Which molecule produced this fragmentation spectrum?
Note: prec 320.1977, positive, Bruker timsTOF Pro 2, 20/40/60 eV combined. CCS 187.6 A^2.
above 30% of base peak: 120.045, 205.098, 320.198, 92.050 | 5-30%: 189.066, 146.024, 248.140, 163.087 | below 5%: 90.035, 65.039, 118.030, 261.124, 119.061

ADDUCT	[M+H]+
FORMULA	C17H25N3O3
GROUPS	amide; urea; benzene ring; morpholine
SMILES	CC(C)NC(=O)Nc1ccc(C(=O)N2CCOCC2(C)C)cc1
NAME	1-[4-(3,3-dimethylmorpholine-4-carbonyl)phenyl]-3-(propan-2-yl)urea
